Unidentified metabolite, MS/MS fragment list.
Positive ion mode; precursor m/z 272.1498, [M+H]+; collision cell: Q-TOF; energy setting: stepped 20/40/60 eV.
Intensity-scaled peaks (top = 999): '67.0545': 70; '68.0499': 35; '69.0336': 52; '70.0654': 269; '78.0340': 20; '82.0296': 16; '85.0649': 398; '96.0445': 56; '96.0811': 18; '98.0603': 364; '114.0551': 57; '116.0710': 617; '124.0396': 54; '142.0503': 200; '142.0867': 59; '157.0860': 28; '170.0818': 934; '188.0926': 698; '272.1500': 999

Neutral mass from [M+H]+: 272.1498 - 1.0073 = 271.1425 Da.
The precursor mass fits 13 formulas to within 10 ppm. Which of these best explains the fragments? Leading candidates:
C13H21NO5 +2.0 ppm, 99%
C11H23F2NO2S +2.8 ppm, 80%
C7H22N5O4P +5.8 ppm, 57%
C12H22N3O2P -9.0 ppm, 53%
C13H21NO5 accounts for the largest share of fragment intensity and is selected (+2.0 ppm, RDBE 4).
Consistent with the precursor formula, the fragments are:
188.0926 C8H14NO4+, loss of C5H8O
170.0818 C8H12NO3+, loss of C5H10O2
116.0710 C5H10NO2+, loss of C8H12O3
98.0603 C5H8NO+, loss of C8H14O4
85.0649 C5H9O+, loss of C8H13NO4
Bond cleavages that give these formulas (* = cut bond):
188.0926 *OCCC(=O)N1CCC(C(=O)O)C1
170.0818 *CCC(=O)N1CCC(C(=O)O)C1
116.0710 *N1CCC(C(=O)O)C1
85.0649 *CC1CCCO1
Match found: C13H21NO5 / C(=O)(CCOCC1CCCO1)N1CCC(C(=O)O)C1
